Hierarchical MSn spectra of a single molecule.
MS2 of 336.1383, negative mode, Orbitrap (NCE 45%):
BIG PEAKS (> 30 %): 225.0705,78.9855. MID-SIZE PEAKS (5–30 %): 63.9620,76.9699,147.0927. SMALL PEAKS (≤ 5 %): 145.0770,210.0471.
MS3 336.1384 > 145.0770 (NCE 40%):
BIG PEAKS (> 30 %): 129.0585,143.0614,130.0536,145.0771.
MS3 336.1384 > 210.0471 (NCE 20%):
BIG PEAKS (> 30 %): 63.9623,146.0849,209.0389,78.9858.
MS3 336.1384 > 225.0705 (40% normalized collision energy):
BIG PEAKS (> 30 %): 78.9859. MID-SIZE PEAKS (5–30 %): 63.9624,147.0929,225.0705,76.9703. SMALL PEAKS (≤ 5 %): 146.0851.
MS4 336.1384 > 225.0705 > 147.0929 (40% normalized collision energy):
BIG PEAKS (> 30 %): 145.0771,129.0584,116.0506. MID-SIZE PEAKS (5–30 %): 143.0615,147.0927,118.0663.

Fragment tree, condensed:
C16H22N3O3S- -(C7H13NO3S)-> C9H9N2-
C16H22N3O3S- -(C7H12NO)-> C9H10N2O2S-
C16H22N3O3S- -(C6H9NO)-> C10H13N2O2S- -(CH2O2S)-> C9H11N2-
adduct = [M-H]-
formula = C16H23N3O3S
smiles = CS(=O)(=O)Nc1cccc2c1CCN(C(=O)NCC1CCC1)C2
